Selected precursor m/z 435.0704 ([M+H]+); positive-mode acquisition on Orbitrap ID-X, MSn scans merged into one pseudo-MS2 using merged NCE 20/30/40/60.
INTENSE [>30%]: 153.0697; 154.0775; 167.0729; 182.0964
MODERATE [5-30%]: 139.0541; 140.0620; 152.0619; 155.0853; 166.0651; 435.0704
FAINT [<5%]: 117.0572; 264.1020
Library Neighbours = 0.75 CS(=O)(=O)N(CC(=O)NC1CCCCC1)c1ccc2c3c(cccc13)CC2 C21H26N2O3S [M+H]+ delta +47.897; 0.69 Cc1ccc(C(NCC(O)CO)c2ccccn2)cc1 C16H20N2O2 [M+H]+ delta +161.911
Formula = C23H19BrN2O2
Smiles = O=C(Nc1ccccc1Br)C1CC(=O)N(c2ccc3c4c(cccc24)CC3)C1
